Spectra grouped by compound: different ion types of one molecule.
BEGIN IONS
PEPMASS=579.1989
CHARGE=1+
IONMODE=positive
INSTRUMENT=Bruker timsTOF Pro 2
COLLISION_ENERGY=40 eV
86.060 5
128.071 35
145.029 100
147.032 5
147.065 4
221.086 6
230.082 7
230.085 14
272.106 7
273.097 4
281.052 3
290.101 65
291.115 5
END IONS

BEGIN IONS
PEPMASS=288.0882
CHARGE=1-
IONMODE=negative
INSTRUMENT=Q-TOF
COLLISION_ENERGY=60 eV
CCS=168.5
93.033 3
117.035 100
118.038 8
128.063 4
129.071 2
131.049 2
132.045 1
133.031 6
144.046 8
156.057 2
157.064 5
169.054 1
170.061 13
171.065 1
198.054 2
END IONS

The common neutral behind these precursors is 289.0958 from 579.1989 as [2M+H]+; 289.0955 from 288.0882 as [M-H]-.
FORMULA: C15H15NO5
FRAGMENTS: from the [2M+H]+ precursor, 290.101 C15H16NO5+, 230.082 C13H12NO3+, 145.029 C9H5O2+, 128.071 C6H10NO2+, 86.060 C4H8NO+
SMILES: O=C(O)CC1CN(C(=O)c2coc3ccccc23)CCO1
